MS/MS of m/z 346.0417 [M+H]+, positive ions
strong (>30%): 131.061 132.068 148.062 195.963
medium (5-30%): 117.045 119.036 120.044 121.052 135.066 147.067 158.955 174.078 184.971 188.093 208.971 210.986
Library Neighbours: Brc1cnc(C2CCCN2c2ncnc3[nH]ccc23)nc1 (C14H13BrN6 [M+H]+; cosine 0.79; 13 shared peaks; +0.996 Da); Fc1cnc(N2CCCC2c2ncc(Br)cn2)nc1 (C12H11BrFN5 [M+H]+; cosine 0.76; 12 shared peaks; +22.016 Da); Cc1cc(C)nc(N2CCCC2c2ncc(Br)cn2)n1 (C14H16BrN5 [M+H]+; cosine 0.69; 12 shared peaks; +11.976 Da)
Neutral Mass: 345.0338
Formula: C13H12BrN7
Fragments: 195.963 C7H5BrN2+, 148.062 C6H6N5+, 131.061 C8H7N2+
Smiles: n1cc2c(N3CCCC3c3ncc(Br)cn3)ncnc2[nH]1
Instrument: Bruker timsTOF Pro 2
Collision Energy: 60 eV
Ccs: 170.7
